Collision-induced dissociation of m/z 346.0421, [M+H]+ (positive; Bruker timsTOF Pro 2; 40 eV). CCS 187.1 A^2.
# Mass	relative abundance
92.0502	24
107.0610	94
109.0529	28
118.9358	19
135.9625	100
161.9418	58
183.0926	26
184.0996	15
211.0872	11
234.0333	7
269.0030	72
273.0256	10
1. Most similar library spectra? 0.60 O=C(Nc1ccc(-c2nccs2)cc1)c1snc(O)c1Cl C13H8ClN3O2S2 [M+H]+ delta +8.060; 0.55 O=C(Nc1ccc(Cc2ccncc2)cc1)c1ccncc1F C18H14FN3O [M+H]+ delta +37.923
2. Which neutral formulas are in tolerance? C13H13ClFN3O3S (-0.6 ppm), C8H16ClF3NO6P (-2.2 ppm), C7H16F4N3O2PS2 (-2.7 ppm), C16H12ClN3O2S (+2.7 ppm), C12H11NO11 (+4.7 ppm); 115 CHNOPSFCl formulas within 10 ppm
3. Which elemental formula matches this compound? C16H12ClN3O2S
4. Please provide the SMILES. O=C(Nc1ccc(Nc2ccccc2)cc1)c1snc(O)c1Cl
